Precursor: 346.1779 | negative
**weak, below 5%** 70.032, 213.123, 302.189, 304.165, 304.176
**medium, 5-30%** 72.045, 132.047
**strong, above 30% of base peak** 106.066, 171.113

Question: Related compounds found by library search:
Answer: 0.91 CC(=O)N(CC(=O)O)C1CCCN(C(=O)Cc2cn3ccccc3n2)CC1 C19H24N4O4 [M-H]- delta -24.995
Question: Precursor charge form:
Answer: [M-H]-
Question: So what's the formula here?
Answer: C18H25N3O4
Question: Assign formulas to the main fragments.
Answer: 171.113 C8H15N2O2-, 132.047 C8H6NO-, 106.066 C7H8N-, 72.045 C3H6NO-
Question: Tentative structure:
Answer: O=C(Cc1ccc(C)nc1)N1CCCC(N(CC(=O)O)C(C)=O)CC1
Question: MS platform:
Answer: Bruker timsTOF Pro 2
Question: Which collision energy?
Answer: 40 eV
Question: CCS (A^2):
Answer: 181.2
